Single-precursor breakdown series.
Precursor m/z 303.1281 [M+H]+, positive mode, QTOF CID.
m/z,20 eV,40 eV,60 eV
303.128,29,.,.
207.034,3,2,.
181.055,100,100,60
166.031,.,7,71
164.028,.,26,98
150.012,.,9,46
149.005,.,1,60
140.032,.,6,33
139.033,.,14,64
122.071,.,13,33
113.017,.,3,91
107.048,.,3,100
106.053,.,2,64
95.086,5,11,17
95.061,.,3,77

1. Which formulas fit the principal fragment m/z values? 181.055 C7H9N4S+, 166.031 C8H8NOS+, 164.028 C7H6N3S+, 150.012 C6H4N3S+, 95.086 C7H11+
2. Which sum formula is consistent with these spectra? C15H18N4OS
3. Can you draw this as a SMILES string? C=CCC(CC=C)C(=O)Nc1nc(-c2cnn(C)c2)cs1
4. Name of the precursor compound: N-[4-(1-methyl-1H-pyrazol-4-yl)-1,3-thiazol-2-yl]-2-(prop-2-en-1-yl)pent-4-enamide
